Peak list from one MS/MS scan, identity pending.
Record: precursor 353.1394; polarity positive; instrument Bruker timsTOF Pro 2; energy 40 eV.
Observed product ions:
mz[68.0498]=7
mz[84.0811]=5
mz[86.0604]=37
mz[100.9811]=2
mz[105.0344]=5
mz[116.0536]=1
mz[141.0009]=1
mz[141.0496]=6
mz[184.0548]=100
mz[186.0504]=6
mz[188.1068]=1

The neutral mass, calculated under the [M+H]+ assumption, is 353.1394 - 1.0073 = 352.1321 Da.
Mass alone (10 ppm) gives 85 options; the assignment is C14H20N6O3S, error +1.0 ppm, RDBE 8.
Candidate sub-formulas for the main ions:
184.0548 C7H10N3OS+, loss of C7H11N3O2
141.0496 C6H9N2S+, loss of C8H12N4O3
86.0604 C4H8NO+, loss of C10H13N5O2S
68.0498 C4H6N+, loss of C10H15N5O3S
Substructures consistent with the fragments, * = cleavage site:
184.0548 *C(=O)Nc1nnc(CCCC)s1
141.0496 *c1nnc(CCCC)s1
86.0604 *C1CC(O)CN1*
The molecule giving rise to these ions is CCCCc1nnc(NC(=O)N2CC(O)CC2c2nc(C)no2)s1 (C14H20N6O3S).
